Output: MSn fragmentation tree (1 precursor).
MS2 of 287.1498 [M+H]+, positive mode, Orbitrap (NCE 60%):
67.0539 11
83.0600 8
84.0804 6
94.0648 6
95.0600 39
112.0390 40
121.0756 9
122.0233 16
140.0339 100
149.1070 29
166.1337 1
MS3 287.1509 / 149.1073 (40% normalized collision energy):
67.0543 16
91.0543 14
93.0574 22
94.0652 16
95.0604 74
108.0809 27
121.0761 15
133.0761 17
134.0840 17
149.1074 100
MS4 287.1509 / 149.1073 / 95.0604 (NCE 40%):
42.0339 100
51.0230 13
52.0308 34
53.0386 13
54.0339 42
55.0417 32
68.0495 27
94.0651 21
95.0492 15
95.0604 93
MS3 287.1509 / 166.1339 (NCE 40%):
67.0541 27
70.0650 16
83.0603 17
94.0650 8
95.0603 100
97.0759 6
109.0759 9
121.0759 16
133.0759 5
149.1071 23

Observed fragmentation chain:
C15H19N4O2+, minus C6H6N2O2 gives C9H13N2+, minus C4H6 gives C5H7N2+
C15H19N4O2+, minus C6H3NO2 gives C9H16N3+
Composition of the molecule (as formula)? C15H18N4O2
Record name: 3-[2-(1-methyl-1H-pyrazol-5-yl)piperidine-1-carbonyl]pyridin-2-ol
Structural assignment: Cn1nccc1C1CCCCN1C(=O)c1ccc[nH]c1=O
